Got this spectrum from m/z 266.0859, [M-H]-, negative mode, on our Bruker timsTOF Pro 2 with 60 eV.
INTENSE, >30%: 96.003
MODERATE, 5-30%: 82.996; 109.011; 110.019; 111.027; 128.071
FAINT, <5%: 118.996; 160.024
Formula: C13H17NO3S
Smiles: N(C(=O)CCc1ccsc1)C(C)(C(=O)O)C1CC1
